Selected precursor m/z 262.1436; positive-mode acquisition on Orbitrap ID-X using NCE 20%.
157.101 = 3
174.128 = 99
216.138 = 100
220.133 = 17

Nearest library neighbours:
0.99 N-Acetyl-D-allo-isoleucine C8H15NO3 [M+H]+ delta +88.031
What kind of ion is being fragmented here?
[M+H]+
Monoisotopic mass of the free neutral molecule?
261.1365
Candidate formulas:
C13H21F2NS (+0.2 ppm), C15H19NO3 (-0.7 ppm), C10H20ClN5O (+2.6 ppm), C8H19N7OS (-3.3 ppm); 6 CHNOPSFCl formulas within 5 ppm
Suggest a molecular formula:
C15H19NO3
Give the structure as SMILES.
CC(=O)NC1(C(=O)O)CCC(c2ccccc2)CC1
Which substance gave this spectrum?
1-acetamido-4-phenylcyclohexane-1-carboxylic acid
